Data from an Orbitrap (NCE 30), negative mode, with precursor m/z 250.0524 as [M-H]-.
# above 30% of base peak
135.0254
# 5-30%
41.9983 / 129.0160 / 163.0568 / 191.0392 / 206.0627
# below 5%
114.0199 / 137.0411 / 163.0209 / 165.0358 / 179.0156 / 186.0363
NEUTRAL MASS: 251.0594
CANDIDATE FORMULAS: C12H10FNO4 (+1.2 ppm), C7H13F4NO2S (-2.5 ppm), C8H9N7OS (+3.0 ppm), C9H11F2NO5 (-3.4 ppm); 11 CHNOPSFCl formulas within 5 ppm
FORMULA: C12H10FNO4
SMILES: CC(NC(=O)c1cc2cc(F)ccc2o1)C(=O)O
